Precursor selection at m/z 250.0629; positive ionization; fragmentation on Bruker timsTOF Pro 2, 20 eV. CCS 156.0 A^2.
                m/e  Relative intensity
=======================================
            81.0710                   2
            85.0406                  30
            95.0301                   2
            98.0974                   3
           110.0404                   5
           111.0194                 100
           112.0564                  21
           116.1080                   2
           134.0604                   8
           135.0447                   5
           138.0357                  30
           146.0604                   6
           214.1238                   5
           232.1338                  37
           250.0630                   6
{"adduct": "[M+H]+", "candidate_formulas": "C12H12NO3P (+0.6 ppm), C11H8FN3O3 (+2.6 ppm), C8H13Cl2N5 (+3.3 ppm); 25 CHNOPSFCl formulas within 10 ppm", "formula": "C11H8FN3O3", "name": "N'-(3-fluorophenyl)-N-(1,2-oxazol-3-yl)ethanediamide", "smiles": "O=C(Nc1cccc(F)c1)C(=O)Nc1ccon1"}
